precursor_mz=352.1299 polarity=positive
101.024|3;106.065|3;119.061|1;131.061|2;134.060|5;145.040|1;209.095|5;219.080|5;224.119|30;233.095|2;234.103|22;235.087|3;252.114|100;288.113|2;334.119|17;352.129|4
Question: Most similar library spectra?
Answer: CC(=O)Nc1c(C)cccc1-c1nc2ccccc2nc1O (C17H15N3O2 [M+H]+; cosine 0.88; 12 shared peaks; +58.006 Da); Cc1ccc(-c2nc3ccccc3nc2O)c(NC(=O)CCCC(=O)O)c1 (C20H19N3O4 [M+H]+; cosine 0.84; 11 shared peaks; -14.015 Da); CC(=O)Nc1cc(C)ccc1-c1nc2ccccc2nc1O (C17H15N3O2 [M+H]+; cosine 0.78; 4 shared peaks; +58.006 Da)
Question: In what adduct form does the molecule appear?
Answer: [M+H]+
Question: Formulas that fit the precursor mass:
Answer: C19H17N3O4 (+2.0 ppm), C10H24Cl2FN5O3 (-4.0 ppm), C13H18N7O3P (+5.0 ppm); 76 CHNOPSFCl formulas within 10 ppm
Question: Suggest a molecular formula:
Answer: C19H17N3O4
Question: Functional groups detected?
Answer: carboxylic acid; amide; benzene ring
Question: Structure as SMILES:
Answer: Cc1ccc(-c2nc3ccccc3nc2O)c(NC(=O)CCC(=O)O)c1
Question: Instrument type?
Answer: Bruker timsTOF Pro 2
Question: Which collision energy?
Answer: stepped 20/40/60 eV
Question: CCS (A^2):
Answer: 179.0
